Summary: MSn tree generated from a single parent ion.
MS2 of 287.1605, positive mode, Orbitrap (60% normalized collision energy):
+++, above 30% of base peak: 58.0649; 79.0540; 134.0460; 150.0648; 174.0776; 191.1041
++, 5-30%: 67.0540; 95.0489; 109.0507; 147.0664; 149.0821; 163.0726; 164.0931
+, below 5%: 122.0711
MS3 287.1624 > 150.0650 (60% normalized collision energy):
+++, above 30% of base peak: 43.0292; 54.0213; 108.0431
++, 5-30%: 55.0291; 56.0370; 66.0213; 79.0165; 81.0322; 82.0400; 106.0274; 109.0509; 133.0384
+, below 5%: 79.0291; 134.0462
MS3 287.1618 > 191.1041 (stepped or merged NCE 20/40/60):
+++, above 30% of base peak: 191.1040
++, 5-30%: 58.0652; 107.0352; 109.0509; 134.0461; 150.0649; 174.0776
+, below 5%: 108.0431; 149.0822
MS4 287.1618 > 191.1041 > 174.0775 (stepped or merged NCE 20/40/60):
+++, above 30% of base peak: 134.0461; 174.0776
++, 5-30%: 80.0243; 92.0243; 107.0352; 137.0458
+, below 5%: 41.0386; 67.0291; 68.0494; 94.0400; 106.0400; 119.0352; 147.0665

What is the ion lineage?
C14H19N6O+ -(C9H13O)-> C5H6N6+
C14H19N6O+ -(C6H8O)-> C8H11N6+ -(H3N)-> C8H8N5+
What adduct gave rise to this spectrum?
[M+H]+
Best-fit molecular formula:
C14H18N6O
Name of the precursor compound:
abacavir
2D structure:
Nc1nc(NC2CC2)c2ncn(C3C=CC(CO)C3)c2n1
